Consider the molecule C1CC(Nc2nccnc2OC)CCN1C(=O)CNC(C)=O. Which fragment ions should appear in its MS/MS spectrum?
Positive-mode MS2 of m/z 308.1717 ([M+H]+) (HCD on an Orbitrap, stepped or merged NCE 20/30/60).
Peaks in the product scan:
209.1396 [999], 84.0804 [759], 308.1716 [536], 126.0659 [347], 56.0492 [214], 266.1611 [181], 55.0540 [153], 100.0390 [91]
